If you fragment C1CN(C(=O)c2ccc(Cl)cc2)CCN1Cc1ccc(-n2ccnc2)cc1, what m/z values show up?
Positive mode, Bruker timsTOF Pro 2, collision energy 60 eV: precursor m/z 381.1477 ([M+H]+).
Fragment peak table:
# Big peaks (30-100%)
130.066 [C9H8N+],157.077 [C10H9N2+],158.085 [C10H10N2+]
# Mid-size peaks (5-30%)
89.039 [C7H5+],90.047 [C7H6+],103.055 [C8H7+],145.076 [C9H9N2+]
# Small peaks (0-5%)
116.050 [C8H6N+]
Collision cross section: 207.6
